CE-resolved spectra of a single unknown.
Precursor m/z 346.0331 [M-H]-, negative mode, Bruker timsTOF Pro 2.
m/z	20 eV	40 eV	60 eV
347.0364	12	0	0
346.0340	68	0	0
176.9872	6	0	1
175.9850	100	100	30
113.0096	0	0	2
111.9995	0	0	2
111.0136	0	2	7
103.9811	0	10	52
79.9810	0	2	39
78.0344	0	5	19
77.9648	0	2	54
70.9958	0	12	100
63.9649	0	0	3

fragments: 175.9850 C5H6NO2S2-; 79.9810 H2NO2S-; 77.9648 NO2S-
formula: C15H13N3O3S2
smiles: Cc1cc(S(N)(=O)=O)sc1C(=O)Nc1ccc2ncccc2c1
